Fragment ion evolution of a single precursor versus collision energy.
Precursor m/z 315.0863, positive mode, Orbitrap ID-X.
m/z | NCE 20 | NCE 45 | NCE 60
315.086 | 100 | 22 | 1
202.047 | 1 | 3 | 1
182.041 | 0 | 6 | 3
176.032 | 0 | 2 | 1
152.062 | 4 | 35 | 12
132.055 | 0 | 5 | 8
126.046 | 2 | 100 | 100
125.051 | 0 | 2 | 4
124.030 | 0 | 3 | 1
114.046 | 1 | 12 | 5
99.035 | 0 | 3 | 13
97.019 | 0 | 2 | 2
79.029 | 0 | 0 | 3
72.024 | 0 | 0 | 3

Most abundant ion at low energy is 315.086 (C13H11F4N4O+); at high energy it is 126.046 (C5H5FN3+).
Question: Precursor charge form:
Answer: [M+H]+
Question: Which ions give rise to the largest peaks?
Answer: 152.062 C7H7FN3+, 126.046 C5H5FN3+, 114.046 C4H5FN3+, 99.035 C4H4FN2+
Question: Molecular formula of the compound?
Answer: C13H10F4N4O
Question: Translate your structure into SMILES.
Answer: Fc1cncnc1N1CC(Oc2ccnc(C(F)(F)F)c2)C1
